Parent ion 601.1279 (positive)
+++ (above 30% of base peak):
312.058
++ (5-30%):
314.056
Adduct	[2M+Na]+
Formula	C14H12FN3OS
Instrument	Bruker timsTOF Pro 2
Collision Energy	20 eV
Ccs	246.4
